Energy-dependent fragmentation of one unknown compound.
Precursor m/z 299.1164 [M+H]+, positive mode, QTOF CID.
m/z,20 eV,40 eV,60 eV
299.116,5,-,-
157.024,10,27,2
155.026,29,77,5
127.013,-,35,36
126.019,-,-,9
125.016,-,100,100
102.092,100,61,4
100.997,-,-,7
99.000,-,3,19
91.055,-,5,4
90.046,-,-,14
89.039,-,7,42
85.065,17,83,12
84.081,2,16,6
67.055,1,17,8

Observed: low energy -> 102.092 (C5H12NO+) base peak; high energy -> 125.016 (C7H6Cl+) base peak.
- Determine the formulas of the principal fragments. 155.026 C8H8ClO+; 125.016 C7H6Cl+; 102.092 C5H12NO+; 99.000 C5H4Cl+; 90.046 C7H6+; 89.039 C7H5+; 85.065 C5H9O+; 84.081 C5H10N+
- Which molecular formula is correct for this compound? C14H19ClN2O3
- Any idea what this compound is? 1-[(4-chloro-2-methoxyphenyl)methyl]-3-[(oxolan-2-yl)methyl]urea
- Candidate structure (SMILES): COc1cc(Cl)ccc1CNC(=O)NCC1CCCO1
